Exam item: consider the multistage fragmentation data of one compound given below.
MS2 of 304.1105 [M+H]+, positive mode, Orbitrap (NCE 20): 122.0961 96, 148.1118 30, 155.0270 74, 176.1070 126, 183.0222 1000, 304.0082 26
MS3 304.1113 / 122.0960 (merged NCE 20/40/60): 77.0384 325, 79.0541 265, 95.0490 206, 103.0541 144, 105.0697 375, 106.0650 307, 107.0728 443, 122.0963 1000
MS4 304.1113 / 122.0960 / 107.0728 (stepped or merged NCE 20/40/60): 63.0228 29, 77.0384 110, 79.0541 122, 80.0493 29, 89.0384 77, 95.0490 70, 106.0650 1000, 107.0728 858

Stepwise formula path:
C15H18N3O2S+, minus C7H6N2O2S gives C8H12N+, minus CH3 gives C7H9N+
What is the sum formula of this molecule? C15H17N3O2S
Please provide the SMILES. Cc1ccc(C)c(NC(=O)CSc2nc(=O)cc(C)[nH]2)c1
